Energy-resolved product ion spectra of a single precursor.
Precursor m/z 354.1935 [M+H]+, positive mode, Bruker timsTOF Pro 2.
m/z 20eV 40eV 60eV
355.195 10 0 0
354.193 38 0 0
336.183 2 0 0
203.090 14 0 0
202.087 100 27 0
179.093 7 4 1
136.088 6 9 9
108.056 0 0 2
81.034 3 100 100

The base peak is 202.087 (C12H12NO2+) when the collision energy is low and 81.034 (C5H5O+) when it is high.
From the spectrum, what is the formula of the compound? C19H23N5O2. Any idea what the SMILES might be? Cc1cc(C(=O)NCCc2nnc3n2CCC3)c(C)n1Cc1ccco1.
